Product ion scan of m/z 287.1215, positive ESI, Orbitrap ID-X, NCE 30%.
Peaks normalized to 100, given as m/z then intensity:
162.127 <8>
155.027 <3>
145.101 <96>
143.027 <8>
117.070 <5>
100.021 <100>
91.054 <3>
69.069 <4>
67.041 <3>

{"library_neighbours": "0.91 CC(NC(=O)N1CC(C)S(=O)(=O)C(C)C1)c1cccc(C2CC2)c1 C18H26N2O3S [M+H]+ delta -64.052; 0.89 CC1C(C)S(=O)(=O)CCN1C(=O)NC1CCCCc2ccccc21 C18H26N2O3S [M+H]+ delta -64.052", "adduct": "[M+H-H2O]+", "candidate_formulas": "C16H20N2O2S (+0.8 ppm), C11H23F2O5P (-1.1 ppm), C24H16 (-1.4 ppm), C11H21ClN6S (+3.6 ppm); 21 CHNOPSFCl formulas within 5 ppm", "formula": "C16H20N2O2S", "rdbe": "8", "groups": "alcohol, urea, benzene ring, thiophene", "smiles": "CC(O)(CCc1ccccc1)CNC(=O)Nc1cccs1"}
